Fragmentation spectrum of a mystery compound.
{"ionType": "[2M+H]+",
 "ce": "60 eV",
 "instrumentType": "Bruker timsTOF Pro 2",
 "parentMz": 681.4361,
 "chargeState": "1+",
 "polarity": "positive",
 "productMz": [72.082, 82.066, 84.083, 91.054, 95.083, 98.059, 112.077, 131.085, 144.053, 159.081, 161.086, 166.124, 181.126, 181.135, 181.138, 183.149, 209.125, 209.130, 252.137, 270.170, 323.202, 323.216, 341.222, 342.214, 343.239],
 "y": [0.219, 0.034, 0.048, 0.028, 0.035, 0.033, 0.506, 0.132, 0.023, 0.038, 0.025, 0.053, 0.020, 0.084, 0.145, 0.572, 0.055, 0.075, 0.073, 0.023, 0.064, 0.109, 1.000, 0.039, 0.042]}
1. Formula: C21H28N2O2
2. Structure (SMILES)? Cc1ccc(C=CCC(=O)N2CCC(C(=O)N3CCCC3)CC2)cc1
